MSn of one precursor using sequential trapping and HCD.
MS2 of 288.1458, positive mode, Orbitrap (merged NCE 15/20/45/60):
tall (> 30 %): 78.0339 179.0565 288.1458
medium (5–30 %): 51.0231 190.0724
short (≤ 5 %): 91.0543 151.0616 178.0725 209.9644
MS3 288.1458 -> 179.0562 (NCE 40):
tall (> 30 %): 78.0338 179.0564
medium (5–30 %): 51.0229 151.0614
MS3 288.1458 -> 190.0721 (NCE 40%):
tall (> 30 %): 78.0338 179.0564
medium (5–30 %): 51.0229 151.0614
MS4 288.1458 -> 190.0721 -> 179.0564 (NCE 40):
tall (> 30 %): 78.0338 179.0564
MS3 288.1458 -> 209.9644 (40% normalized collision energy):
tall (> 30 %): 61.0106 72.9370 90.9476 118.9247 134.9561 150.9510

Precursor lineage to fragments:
C14H18N5O2+ -(C6H10O)-> C8H8N5O+
What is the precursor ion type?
[M+H]+
Predicted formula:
C14H17N5O2
Annotated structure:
Cn1nnc2c(C(=O)N3CCC4(CCOC4)C3)ccnc21
